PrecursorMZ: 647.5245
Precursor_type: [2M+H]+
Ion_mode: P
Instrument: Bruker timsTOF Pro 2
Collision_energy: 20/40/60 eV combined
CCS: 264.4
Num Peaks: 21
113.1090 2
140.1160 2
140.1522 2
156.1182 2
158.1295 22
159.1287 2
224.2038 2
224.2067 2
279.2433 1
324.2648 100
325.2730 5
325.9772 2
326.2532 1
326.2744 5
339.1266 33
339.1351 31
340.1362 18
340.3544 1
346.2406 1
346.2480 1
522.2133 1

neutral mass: 323.2573
formula: C18H33N3O2
fragments: 324.2648 C18H34N3O2+, 158.1295 C7H16N3O+
smiles: CC(C)(C)C1CCC(C(=O)N2CCCN(CC(N)=O)CC2)CC1
